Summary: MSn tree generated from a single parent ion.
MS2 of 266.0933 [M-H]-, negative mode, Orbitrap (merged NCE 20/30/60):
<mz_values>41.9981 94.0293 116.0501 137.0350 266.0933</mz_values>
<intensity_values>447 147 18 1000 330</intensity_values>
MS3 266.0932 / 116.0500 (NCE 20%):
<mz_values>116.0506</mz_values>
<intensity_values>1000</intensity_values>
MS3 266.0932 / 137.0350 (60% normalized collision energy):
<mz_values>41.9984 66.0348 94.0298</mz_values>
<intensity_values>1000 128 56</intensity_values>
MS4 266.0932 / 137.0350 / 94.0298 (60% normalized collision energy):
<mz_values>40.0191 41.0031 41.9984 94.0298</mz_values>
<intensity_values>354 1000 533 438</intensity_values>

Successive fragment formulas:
C15H12N3O2-, minus C7H6N2O2 gives C8H6N-
C15H12N3O2-, minus C9H7N gives C6H5N2O2-, minus CHNO gives C5H4NO-
Formula	C15H13N3O2
Smiles	c1c(CNC(=O)c2cc[nH]c(=O)c2)[nH]c2ccccc12
